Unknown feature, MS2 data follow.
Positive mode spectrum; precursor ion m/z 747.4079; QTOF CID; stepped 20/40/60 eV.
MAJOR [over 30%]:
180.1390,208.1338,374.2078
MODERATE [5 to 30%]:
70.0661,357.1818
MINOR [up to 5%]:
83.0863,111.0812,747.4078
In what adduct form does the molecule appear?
[2M+H]+
Proposed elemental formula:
C20H27N3O4
SMILES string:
COc1ccc(C(N)=O)cc1NC(=O)C1CCCN1C(=O)C1CCCCC1
